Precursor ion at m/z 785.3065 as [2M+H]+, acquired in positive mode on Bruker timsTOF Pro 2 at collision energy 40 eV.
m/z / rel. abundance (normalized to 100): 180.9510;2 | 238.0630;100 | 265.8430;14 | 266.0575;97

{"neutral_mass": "392.1503", "formula": "C20H25ClN2O4", "precursor_ion": "C40H51Cl2N4O8+", "fragments": "266.0575 C13H13ClNO3+, 238.0630 C12H13ClNO2+", "smiles": "COc1ccc(Cl)cc1C(=O)N1CCCC1C(=O)N1CCOC2(CCC2)C1"}
